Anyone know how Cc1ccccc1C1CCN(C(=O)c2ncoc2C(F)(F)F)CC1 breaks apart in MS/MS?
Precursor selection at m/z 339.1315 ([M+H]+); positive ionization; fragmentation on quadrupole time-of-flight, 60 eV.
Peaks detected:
91.0547,23[C7H7+] 105.0706,17 113.9994,54 115.0551,13 129.0706,21 131.0867,13 136.0016,23[C4HF3NO+] 163.9964,100[C5HF3NO2+]
